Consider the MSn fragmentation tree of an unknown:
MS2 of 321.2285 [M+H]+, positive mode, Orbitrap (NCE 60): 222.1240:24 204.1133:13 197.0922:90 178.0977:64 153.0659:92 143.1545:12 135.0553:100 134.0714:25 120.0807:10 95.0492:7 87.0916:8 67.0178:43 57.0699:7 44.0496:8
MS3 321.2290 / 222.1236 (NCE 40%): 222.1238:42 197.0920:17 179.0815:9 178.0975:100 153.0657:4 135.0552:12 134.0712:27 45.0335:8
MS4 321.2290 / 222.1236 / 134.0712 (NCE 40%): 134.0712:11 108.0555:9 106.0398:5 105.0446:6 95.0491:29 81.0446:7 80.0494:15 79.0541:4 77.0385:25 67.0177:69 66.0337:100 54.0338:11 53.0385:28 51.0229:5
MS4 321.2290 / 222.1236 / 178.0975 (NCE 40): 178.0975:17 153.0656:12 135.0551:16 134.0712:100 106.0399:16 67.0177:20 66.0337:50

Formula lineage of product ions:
C17H29N4O2+, minus C6H13N gives C11H16N3O2+, minus C4H8O2 gives C7H8N3+
C17H29N4O2+, minus C6H13N gives C11H16N3O2+, minus C2H4O gives C9H12N3O+
- Empirical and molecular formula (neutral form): C17H28N4O2
- Annotation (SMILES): CC(C)CN1CCN(C(=O)c2n[nH]c3c2CC(C)OC3C)CC1
